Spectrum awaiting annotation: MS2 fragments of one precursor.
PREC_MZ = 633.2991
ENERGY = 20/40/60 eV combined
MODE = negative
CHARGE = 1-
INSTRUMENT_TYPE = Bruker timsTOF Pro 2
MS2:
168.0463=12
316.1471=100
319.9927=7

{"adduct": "[2M-H]-", "neutral_mass": "317.1540", "precursor_ion": "C34H39F2N6O4-", "fragments": "316.1471 C17H19FN3O2-, 168.0463 C8H7FNO2-", "formula": "C17H20FN3O2", "smiles": "COc1cc(C(=O)N2CCC(Cc3ncc[nH]3)CC2)ccc1F"}
